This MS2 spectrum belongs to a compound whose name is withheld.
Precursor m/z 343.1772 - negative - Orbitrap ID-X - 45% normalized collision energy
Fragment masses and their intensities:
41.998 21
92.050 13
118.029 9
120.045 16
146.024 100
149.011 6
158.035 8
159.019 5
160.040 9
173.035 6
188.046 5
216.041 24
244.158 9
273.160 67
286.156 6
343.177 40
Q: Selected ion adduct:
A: [M-H]-
Q: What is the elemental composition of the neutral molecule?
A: C18H24N4O3
Q: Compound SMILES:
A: CC1CCN(C(=O)Nc2ccc(C3=NNC(=O)CO3)cc2)CC1(C)C
